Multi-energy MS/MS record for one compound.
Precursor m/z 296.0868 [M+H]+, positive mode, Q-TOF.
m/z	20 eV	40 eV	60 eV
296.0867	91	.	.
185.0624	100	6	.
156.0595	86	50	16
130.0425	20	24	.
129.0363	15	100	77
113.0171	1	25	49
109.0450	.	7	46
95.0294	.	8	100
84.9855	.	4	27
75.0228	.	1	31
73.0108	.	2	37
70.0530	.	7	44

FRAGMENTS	156.0595 C6H10N3S+, 113.0171 C4H5N2S+, 109.0450 C7H6F+, 95.0294 C6H4F+, 84.9855 C2HN2S+, 75.0228 C6H3+
FORMULA	C13H14FN3O2S
SMILES	CCc1nnc(NC(=O)C(C)Oc2ccc(F)cc2)s1
